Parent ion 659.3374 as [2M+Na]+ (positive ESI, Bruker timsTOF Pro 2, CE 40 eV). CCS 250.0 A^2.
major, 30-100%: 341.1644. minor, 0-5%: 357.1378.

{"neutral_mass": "318.1744", "formula": "C18H23FN2O2", "rdbe": "8"}
